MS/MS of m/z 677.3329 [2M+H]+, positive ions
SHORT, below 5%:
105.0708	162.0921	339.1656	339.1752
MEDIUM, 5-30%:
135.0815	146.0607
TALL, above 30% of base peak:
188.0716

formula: C20H22N2O3
smiles: COc1ccc(CCNC(=O)c2ccc3c(c2)CCN3C(C)=O)cc1
instrument: Bruker timsTOF Pro 2
collision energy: 60 eV
ccs: 252.8
